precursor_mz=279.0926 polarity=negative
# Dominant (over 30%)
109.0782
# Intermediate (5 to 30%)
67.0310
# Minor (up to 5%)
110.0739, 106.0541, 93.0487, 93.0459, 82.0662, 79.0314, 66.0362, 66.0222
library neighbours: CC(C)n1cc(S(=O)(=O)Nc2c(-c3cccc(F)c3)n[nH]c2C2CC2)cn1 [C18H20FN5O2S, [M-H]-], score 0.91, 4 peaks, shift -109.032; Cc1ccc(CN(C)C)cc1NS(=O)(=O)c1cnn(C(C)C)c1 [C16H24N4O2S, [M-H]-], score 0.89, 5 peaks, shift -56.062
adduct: [M-H]-
formula: C12H16N4O2S
precursor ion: C12H15N4O2S-
fragments: 109.0782 C6H9N2-; 106.0541 C6H6N2-; 67.0310 C3H3N2-
groups: sulfonamide; pyridine; pyrazole
smiles: Cc1ccncc1NS(=O)(=O)c1cnn(C(C)C)c1
name: N-(4-methylpyridin-3-yl)-1-(propan-2-yl)-1H-pyrazole-4-sulfonamide
instrument: Bruker timsTOF Pro 2
collision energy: 60 eV
ccs: 165.1
